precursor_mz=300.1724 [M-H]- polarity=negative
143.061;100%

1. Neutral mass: 301.1790
2. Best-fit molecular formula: C17H23N3O2
3. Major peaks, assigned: 143.061 C9H7N2-
4. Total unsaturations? 8
5. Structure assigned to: N-(2-hydroxy-3-methylbutyl)-2-(2-phenyl-1H-imidazol-1-yl)propanamide
6. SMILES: CC(C)C(O)CNC(=O)C(C)n1ccnc1-c1ccccc1
7. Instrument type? Bruker timsTOF Pro 2
8. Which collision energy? 40 eV
9. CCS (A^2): 176.4
